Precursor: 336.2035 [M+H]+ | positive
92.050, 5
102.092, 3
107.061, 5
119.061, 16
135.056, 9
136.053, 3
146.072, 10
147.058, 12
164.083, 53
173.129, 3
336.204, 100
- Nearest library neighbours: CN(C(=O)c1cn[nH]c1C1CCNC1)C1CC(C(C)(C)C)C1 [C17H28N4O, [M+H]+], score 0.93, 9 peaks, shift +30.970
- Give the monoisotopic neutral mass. 335.1957
- Proposed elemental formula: C16H25N5O3
- MS2 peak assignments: 164.083 C8H10N3O+, 147.058 C8H7N2O+, 146.072 C8H8N3+, 136.053 C6H6N3O+, 135.056 C7H7N2O+, 119.061 C7H7N2+, 107.061 C6H7N2+, 92.050 C6H6N+
- Any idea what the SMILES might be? O=C1CN(C(=O)c2cn[nH]c2C2CCNC2)CCCN1CCOC
- Which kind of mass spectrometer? Bruker timsTOF Pro 2
- Collision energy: stepped 20/40/60 eV
- CCS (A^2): 174.3
